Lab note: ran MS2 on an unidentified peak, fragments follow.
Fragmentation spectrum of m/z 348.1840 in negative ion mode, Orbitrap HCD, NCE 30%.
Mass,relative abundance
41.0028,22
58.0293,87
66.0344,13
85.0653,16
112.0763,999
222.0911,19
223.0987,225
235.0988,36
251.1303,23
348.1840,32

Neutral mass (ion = [M-H]-): 348.1840 + 1.0073 = 349.1913 Da.
15 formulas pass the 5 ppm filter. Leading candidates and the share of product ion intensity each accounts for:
C20H23N5O +2.9 ppm, 100%
C16H28FNO6 +3.5 ppm, 100%
C12H27N7O3S +4.8 ppm, 100%
Candidate C20H23N5O preferred (+2.9 ppm, RDBE 12); candidates such as C16H28FNO6 achieve the same coverage only with more heteroatom kinds.
MS2 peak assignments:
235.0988 C14H11N4-, loss of C6H11NO
223.0987 C13H11N4-, loss of C7H11NO
112.0763 C6H10NO-, loss of C14H12N4
58.0293 C2H4NO-, loss of C18H18N4
Portions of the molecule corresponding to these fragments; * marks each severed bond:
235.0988 *CNc1c(-c2ccc(C)cc2)nc2cnccn12
223.0987 *Nc1c(-c2ccc(C)cc2)nc2cnccn12
112.0763 *CC(=O)NCC1CC1
Output: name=N-(CYCLOPROPYLMETHYL)-3-{[2-(4-METHYLPHENYL)IMIDAZO[1,2-A]PYRAZIN-3-YL]AMINO}PROPANAMIDE; formula=C20H23N5O; smiles=Cc1ccc(-c2nc3cnccn3c2NCCC(=O)NCC2CC2)cc1
